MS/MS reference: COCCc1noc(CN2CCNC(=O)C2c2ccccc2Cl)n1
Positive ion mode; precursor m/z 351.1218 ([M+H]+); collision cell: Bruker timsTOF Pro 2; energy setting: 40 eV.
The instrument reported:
125.0156   0.05 C7H6Cl+
131.0730   0.02 C9H9N+
139.0317   0.04
166.0424   0.30 C9H9ClN+
195.0689   1.00 C10H12ClN2+
223.0635   0.07 C11H12ClN2O+
Ion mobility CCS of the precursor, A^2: 176.7
